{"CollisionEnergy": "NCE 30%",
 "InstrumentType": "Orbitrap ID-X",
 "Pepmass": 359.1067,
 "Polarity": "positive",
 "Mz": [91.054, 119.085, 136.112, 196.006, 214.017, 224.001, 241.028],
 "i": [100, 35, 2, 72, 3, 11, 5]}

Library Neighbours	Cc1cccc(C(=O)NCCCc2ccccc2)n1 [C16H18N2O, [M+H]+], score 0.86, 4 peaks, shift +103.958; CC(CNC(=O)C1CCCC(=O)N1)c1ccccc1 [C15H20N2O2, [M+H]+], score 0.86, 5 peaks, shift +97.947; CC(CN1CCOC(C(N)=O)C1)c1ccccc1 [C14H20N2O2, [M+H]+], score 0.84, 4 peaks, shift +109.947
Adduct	[M+H]+
Candidate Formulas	C14H21ClF2O6 (-0.1 ppm), C17H16FN4O2P (-0.2 ppm), C18H18N2O4S (+1.9 ppm), C20H20Cl2N2 (-2.6 ppm), C17H23ClO4S (-3.2 ppm); 57 CHNOPSFCl formulas within 5 ppm
Formula	C18H18N2O4S
Precursor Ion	C18H19N2O4S+
Diagnostic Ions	91.054 = benzyl/tropylium
Smiles	CC(Cc1ccccc1)NC(=O)CN1C(=O)c2ccccc2S1(=O)=O
